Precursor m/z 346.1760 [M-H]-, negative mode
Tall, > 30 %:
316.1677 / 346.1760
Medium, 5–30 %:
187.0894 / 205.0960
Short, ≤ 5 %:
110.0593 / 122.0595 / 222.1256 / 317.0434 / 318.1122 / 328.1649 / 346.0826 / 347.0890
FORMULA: C18H25N3O4
NEUTRAL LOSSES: CH2O (formaldehyde) to 316.1677
SMILES: O=C(CC1=CCOCC1)NCC1CC(c2nc(C3CC3)no2)CC1O
INSTRUMENT: Bruker timsTOF Pro 2
COLLISION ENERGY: 20 eV
CCS: 193.9
